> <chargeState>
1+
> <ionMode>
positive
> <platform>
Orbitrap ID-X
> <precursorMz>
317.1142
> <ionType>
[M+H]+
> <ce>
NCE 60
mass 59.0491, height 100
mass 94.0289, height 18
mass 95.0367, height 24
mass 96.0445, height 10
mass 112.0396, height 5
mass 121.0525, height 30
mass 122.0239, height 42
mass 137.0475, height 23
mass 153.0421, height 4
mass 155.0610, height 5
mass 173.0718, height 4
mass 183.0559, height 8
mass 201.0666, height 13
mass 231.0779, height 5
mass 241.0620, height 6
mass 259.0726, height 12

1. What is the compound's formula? C16H16N2O5
2. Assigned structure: COCCOc1cc(C(=O)Nc2ccc3c(c2)OCO3)ccn1
